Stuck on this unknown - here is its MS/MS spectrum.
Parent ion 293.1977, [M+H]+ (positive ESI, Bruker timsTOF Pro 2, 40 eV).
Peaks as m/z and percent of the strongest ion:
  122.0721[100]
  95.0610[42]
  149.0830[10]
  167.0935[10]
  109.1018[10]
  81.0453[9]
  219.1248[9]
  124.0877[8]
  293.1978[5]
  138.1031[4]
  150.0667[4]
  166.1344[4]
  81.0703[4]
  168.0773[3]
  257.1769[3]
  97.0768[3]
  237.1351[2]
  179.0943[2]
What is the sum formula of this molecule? C15H24N4O2. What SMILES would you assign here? CNc1nc(C)cc(C(=O)NC2CC(C)(C)OC2(C)C)n1. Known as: 6-methyl-2-(methylamino)-N-(2,2,5,5-tetramethyloxolan-3-yl)pyrimidine-4-carboxamide.
